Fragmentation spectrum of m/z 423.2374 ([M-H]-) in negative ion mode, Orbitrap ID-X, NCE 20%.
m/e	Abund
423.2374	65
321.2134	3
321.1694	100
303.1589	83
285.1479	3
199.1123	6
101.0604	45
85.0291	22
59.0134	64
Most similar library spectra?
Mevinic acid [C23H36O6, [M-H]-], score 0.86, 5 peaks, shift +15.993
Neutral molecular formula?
C23H36O7
Major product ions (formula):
321.1694 C18H25O5-; 303.1589 C18H23O4-; 101.0604 C5H9O2-; 85.0291 C4H5O2-; 59.0134 C2H3O2-
Any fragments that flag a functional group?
59.0134 = acetate or sugar cross-ring ion
What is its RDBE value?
6
Compound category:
Medium-chain hydroxy acids and derivatives
functional_groups:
carboxylic acid; ester; alcohol
Best-matching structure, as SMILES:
OC1C=C2C=CC(C)C(CCC(O)CC(O)CC(=O)O)C2C(OC(=O)C(C)CC)C1
Give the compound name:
pravastatin
Common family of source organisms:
Trichocomaceae
